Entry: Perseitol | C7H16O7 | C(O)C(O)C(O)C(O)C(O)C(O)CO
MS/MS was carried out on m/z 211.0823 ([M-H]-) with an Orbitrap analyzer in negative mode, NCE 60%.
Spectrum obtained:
# Intense [over 30%]
59.0132 / 71.0132
# Moderate [5 to 30%]
41.0027 / 43.0184 / 55.0183 / 57.0340 / 73.0288 / 83.0131 / 85.0288 / 89.0236 / 101.0237
# Faint [up to 5%]
44.9976
